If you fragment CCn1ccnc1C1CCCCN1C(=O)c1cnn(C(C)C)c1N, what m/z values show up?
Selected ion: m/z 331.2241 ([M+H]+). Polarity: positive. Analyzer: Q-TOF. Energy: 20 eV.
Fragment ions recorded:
97.077 10
110.035 2
152.083 29
180.150 60
206.130 16
235.156 3
248.152 6
331.225 100
